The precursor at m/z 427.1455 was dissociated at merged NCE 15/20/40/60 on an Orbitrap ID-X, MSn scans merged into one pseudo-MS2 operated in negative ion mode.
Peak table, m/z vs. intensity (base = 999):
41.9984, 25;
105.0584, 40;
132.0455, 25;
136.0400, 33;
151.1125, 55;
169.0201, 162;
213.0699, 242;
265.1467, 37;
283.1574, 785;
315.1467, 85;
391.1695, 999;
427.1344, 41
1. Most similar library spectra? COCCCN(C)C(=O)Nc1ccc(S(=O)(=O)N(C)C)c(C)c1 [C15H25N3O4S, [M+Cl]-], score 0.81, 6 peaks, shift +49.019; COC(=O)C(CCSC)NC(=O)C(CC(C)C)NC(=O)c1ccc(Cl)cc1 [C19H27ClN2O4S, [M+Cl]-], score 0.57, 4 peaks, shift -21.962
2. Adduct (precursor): [M+Cl]-
3. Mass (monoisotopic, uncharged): 392.1770
4. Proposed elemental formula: C20H28N2O4S
5. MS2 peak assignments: 391.1695 C20H27N2O4S-; 213.0699 C9H13N2O2S-; 151.1125 C10H15O-; 105.0584 C7H7N-
6. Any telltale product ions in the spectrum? 41.9984 = cyanate
7. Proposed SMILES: C12(C(=O)Nc3cc(S(=O)(=O)N(C)C)ccc3C)CCC(C)(C(=O)C1)C2(C)C
